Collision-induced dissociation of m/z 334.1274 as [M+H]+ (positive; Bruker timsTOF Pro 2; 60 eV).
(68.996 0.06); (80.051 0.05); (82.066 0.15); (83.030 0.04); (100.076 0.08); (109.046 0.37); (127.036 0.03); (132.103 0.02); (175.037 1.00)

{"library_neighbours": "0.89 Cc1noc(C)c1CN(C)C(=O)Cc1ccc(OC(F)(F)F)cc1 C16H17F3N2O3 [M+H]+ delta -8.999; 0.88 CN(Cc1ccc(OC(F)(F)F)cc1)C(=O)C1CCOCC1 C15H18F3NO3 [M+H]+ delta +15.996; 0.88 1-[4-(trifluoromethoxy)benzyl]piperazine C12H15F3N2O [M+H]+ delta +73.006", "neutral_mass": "333.1188", "formula": "C15H18F3NO4", "smiles": "COC1CC(CO)N(C(=O)Cc2ccc(OC(F)(F)F)cc2)C1"}
